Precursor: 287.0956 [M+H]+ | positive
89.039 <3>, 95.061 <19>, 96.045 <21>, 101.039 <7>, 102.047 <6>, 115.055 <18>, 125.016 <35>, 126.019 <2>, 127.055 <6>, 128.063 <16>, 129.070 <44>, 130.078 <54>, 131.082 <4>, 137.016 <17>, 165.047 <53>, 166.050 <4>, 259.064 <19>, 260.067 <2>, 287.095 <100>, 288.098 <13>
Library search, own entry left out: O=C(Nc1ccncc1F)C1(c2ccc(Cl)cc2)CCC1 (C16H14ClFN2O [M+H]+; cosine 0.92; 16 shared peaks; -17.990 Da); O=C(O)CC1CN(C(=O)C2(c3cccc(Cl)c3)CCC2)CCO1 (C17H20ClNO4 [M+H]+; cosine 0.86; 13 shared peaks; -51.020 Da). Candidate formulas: C16H15ClN2O (+3.6 ppm), C11H21ClFO3P (-6.2 ppm), C11H12F6N2 (-7.5 ppm); 36 CHNOPSFCl formulas within 10 ppm. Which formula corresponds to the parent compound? C16H15ClN2O. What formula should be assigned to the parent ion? C16H16ClN2O+. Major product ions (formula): 259.064 C14H12ClN2O+; 165.047 C10H10Cl+; 130.078 C10H10+; 129.070 C10H9+; 125.016 C7H6Cl+; 115.055 C9H7+; 96.045 C5H6NO+; 95.061 C5H7N2+. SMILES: O=C(Nc1ccncc1)C1(c2ccccc2Cl)CCC1. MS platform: Bruker timsTOF Pro 2. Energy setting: 20/40/60 eV combined. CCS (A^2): 167.3.
